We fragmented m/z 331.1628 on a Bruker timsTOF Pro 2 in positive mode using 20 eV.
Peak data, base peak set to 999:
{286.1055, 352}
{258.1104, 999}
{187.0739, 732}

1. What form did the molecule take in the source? [M+H]+
2. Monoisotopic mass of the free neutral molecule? 330.1555
3. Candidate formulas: C16H21F3N2O2 (0.0 ppm), C11H19FN8O3 (-2.7 ppm), C16H27ClN2OS (+6.8 ppm), C15H29Cl2FO2 (+8.1 ppm); 43 CHNOPSFCl formulas within 10 ppm
4. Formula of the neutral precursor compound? C16H21F3N2O2
5. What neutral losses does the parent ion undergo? C2H7N (dimethylamine or ethylamine) to 286.1055
6. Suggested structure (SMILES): CC(NC(=O)C(C)(C)c1cccc(C(F)(F)F)c1)C(=O)N(C)C
